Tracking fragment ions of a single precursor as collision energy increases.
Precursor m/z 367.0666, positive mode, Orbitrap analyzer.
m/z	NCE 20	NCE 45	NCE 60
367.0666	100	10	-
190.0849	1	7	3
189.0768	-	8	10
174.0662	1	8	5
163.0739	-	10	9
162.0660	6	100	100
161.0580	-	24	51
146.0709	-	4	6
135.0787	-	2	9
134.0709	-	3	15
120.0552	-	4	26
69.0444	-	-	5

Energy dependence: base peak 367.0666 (C15H13F2N4O3S+) at low CE -> 162.0660 (C8H8N3O+) at high CE.
{"adduct": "[M+H]+", "fragments": "163.0739 C8H9N3O+; 162.0660 C8H8N3O+; 161.0580 C8H7N3O+; 134.0709 C7H8N3+; 120.0552 C6H6N3+", "formula": "C15H12F2N4O3S", "smiles": "O=c1c2c(nc3cc[nH]n13)CCN(S(=O)(=O)c1cc(F)cc(F)c1)C2"}
